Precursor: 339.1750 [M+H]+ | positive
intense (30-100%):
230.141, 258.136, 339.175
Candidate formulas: C15H20F2N6O (+3.1 ppm), C15H28F2N2S2 (+4.5 ppm), C18H19FN6 (+6.5 ppm), C19H27ClO3 (+8.4 ppm); 41 CHNOPSFCl formulas within 10 ppm. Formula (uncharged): C15H20F2N6O. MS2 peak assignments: 258.136 C13H16N5O+. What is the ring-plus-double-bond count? 8. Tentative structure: CCn1cnc2c(N3CCCCC3C(=O)NCC(F)F)ncnc21. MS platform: Bruker timsTOF Pro 2. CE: 20 eV. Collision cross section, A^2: 175.5.
